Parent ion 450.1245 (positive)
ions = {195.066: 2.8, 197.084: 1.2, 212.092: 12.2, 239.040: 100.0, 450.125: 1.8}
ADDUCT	[M+H]+
NEUTRAL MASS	449.1176
FORMULA	C21H24ClN3O4S
FRAGMENTS	239.040 C11H12ClN2S+; 212.092 C10H14NO4+
SMILES	COc1cc(C(=O)NC(=S)Nc2cccc(Cl)c2N2CCCC2)cc(OC)c1OC
INSTRUMENT	Orbitrap ID-X
COLLISION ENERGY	NCE 20
